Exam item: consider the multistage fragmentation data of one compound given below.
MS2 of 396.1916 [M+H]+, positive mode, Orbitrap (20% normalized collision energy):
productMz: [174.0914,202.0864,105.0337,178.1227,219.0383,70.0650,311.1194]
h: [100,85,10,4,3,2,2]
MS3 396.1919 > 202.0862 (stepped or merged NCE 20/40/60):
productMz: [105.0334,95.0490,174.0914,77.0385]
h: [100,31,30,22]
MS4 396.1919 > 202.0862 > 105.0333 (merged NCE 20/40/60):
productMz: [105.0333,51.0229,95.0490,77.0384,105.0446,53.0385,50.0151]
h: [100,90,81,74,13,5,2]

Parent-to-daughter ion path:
C22H26N3O4+ -(C10H14N2O2)-> C12H12NO2+ -(C5H7NO)-> C7H5O+
FORMULA: C22H25N3O4
SMILES: O=C(NC1CCN(C(=O)c2ccoc2)CC1)C1CCCN1C(=O)c1ccccc1
